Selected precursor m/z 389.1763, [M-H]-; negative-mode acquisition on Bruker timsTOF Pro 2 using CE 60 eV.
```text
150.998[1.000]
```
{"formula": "C18H26N6O2S", "rdbe": "9", "groups": "tertiary amine; urea; piperidine; pyrazole; thiazole", "name": "1-methyl-3-{4H,6H,7H-pyrano[4,3-d][1,3]thiazol-2-yl}-1-{1-[2-(1H-pyrazol-1-yl)ethyl]piperidin-4-yl}urea", "smiles": "CN(C(=O)Nc1nc2c(s1)COCC2)C1CCN(CCn2cccn2)CC1"}
